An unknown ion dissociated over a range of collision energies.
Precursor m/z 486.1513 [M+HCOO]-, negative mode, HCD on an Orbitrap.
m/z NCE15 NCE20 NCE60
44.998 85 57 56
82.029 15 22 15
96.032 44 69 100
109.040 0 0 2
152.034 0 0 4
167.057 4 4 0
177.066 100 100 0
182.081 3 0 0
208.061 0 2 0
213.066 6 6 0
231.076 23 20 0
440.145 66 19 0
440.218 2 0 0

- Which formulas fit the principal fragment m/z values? 440.145 C22H22N3O7-, 231.076 C12H11N2O3-, 82.029 C4H4NO-
- Chemical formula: C22H23N3O7
- Any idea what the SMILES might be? COc1cc(NC(=O)C2C3C=CC4(CN(c5cc(C)on5)C(=O)C24)O3)cc(OC)c1OC
